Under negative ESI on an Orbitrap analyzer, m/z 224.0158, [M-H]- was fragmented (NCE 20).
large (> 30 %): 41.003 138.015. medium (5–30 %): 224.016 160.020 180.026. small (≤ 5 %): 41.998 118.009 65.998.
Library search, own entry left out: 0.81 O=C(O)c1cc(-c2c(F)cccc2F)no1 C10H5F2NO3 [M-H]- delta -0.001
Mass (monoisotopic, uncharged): 225.0237
Write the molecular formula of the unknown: C10H5F2NO3
Major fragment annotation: 180.026 C9H4F2NO-; 160.020 C9H3FNO-
Unsaturation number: 8
Inferred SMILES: C(=O)(O)c1cc(-c2cc(F)ccc2F)no1
Compound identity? 3-(2,5-difluorophenyl)-1,2-oxazole-5-carboxylic acid
